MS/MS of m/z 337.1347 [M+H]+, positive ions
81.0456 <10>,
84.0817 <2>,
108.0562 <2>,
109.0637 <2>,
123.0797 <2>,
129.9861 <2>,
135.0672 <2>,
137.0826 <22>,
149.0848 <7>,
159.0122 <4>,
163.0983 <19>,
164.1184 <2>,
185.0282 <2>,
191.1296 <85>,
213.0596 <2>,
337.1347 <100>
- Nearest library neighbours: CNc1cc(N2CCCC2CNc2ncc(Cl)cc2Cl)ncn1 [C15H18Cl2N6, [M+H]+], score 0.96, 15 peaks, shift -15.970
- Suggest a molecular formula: C15H18ClFN6
- Give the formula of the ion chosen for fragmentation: C15H19ClFN6+
- Structure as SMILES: CNc1cc(N2CCCC2CNc2ncc(Cl)cc2F)ncn1
- Exam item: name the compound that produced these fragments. 6-(2-{[(5-chloro-3-fluoropyridin-2-yl)amino]methyl}pyrrolidin-1-yl)-N-methylpyrimidin-4-amine
- MS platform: Bruker timsTOF Pro 2
- Which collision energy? 20/40/60 eV combined
- CCS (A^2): 175.5
